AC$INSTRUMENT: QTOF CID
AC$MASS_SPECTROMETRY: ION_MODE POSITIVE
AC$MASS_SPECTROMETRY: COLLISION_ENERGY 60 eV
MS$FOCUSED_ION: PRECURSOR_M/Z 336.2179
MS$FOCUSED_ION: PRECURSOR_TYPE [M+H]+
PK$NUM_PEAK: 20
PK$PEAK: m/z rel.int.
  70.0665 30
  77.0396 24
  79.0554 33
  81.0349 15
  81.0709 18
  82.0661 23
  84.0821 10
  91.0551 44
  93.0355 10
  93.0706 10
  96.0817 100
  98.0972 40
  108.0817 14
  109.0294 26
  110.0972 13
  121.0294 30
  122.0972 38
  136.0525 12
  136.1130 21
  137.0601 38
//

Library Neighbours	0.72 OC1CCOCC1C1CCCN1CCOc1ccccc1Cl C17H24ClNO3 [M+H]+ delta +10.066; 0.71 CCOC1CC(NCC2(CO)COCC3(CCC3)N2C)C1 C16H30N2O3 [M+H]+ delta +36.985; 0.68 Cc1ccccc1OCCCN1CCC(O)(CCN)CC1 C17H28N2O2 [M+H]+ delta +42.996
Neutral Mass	335.2097
Candidate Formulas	C19H29NO4 (+2.9 ppm), C14H27F2N5O2 (-7.9 ppm), C16H31ClFN3O (-10.0 ppm); 17 CHNOPSFCl formulas within 10 ppm
Formula	C19H29NO4
Precursor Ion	C19H30NO4+
Fragments	137.0601 C8H9O2+, 122.0972 C8H12N+, 98.0972 C6H12N+, 96.0817 C6H10N+, 91.0551 C7H7+
Smiles	CCOc1ccccc1OCCN1CCCC1C1COCCC1O
